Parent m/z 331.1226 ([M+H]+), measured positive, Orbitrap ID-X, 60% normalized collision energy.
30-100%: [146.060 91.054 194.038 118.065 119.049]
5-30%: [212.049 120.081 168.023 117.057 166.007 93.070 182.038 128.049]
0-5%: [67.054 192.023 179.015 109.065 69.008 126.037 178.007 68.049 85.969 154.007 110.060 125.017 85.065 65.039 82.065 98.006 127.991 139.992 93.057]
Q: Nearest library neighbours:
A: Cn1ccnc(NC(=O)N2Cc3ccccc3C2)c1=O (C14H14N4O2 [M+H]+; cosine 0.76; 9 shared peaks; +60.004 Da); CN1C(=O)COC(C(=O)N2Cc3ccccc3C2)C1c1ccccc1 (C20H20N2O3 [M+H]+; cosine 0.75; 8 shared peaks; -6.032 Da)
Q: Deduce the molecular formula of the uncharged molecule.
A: C16H18N4O2S
Q: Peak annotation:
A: 212.049 C8H10N3O2S+; 194.038 C8H8N3OS+; 146.060 C9H8NO+; 118.065 C8H8N+; 91.054 C7H7+
Q: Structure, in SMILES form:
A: O=C(Nc1nnc(C2CCOCC2)s1)N1Cc2ccccc2C1
